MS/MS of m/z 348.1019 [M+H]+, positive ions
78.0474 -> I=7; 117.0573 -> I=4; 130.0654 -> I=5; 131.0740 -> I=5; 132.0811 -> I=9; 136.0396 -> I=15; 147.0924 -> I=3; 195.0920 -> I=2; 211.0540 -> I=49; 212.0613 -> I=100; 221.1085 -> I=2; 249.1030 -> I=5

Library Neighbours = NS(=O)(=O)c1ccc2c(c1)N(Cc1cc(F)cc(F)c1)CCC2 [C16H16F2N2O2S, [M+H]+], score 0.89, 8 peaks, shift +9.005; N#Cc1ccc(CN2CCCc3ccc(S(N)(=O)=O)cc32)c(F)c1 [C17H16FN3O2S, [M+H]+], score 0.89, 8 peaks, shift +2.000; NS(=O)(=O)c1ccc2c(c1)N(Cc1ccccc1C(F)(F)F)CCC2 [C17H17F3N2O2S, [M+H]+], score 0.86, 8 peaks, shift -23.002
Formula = C16H17N3O4S
Name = 1-[(2-nitrophenyl)methyl]-1,2,3,4-tetrahydroquinoline-7-sulfonamide
Smiles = c1cccc(CN2CCCc3ccc(S(N)(=O)=O)cc32)c1[N+](=O)[O-]
Instrument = Bruker timsTOF Pro 2
Collision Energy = 40 eV
Ccs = 174.0
